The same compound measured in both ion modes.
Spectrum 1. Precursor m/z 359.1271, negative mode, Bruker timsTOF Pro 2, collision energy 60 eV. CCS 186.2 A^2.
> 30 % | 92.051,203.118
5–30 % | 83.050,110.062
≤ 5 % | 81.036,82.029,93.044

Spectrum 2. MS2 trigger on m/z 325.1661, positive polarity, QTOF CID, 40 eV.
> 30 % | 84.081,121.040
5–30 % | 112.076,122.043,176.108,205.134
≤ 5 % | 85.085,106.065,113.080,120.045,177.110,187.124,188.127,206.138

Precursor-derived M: 324.1577 from 359.1271 as [M+Cl]-; 324.1588 from 325.1661 as [M+H]+.
Which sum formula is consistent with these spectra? C18H20N4O2. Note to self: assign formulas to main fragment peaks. from the [M+H]+ precursor, 205.134 C12H17N2O+; 176.108 C11H14NO+; 121.040 C6H5N2O+; 112.076 C6H10NO+; 84.081 C5H10N+. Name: N3-phenyl-N1-(pyridin-4-yl)piperidine-1,3-dicarboxamide. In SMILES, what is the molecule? O=C(Nc1ccccc1)C1CCCN(C(=O)Nc2ccncc2)C1.
